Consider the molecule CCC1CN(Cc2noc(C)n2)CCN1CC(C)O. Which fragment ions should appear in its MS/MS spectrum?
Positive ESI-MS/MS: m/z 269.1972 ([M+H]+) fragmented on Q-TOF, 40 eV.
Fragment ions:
<Mz>70.065 82.065 84.081 86.097 98.097 100.076 102.092 111.092 112.112 126.115 156.126 185.165</Mz>
<i>13 14 15 19 9 25 9 100 13 15 66 20</i>
CCS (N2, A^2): 164.6
